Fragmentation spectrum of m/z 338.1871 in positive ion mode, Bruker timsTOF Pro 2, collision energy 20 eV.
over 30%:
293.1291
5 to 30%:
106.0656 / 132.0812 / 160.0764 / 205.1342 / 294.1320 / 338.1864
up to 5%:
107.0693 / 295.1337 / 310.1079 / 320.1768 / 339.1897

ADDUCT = [M+H]+
NEUTRAL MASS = 337.1790
CANDIDATE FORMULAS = C14H29Cl2N5 (-0.5 ppm), C20H23N3O2 (+2.4 ppm), C10H24FN9OS (-3.1 ppm), C15H23F4N3O (+6.2 ppm); 30 CHNOPSFCl formulas within 10 ppm
FORMULA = C20H23N3O2
GROUPS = amide; lactam; aniline nitrogen; benzene ring
SMILES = CN(C)C(=O)Cc1ccccc1NC1CCN(c2ccccc2)C1=O
